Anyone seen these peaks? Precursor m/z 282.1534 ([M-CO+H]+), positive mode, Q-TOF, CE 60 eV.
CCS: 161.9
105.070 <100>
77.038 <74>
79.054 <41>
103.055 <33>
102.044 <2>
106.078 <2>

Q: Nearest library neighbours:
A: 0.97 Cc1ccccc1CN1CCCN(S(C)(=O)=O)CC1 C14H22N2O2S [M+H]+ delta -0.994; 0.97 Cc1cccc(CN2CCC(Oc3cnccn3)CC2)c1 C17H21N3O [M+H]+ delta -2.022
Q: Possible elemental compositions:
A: C16H21ClFN3 (+0.8 ppm), C16H23NO3S (+3.8 ppm), C17H16FN5 (+6.7 ppm); 24 CHNOPSFCl formulas within 10 ppm
Q: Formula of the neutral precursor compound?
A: C16H23NO3S
Q: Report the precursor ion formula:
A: C15H24NO2S+
Q: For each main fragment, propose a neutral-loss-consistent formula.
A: 105.070 C8H9+; 79.054 C6H7+; 77.038 C6H5+
Q: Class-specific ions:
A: 77.038 = phenyl
Q: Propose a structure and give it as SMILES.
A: CCCN(C(=O)Cc1ccccc1C)C1CCS(=O)(=O)C1
